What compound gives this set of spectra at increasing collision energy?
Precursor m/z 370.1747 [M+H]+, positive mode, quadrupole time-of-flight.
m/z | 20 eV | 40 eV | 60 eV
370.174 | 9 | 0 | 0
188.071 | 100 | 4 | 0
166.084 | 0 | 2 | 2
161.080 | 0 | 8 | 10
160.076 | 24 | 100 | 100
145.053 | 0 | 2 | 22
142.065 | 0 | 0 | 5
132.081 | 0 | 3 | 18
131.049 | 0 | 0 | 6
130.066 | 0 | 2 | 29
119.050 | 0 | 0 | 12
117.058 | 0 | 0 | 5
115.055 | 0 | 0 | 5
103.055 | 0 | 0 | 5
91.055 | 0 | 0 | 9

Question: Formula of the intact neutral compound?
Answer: C18H22F3N3O2
Question: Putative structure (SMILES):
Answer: N(C(=O)CN1CCc2ccccc2C1=O)C1CCCN(CC(F)(F)F)C1
Question: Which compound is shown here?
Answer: 2-(1-oxo-1,2,3,4-tetrahydroisoquinolin-2-yl)-N-[1-(2,2,2-trifluoroethyl)piperidin-3-yl]acetamide
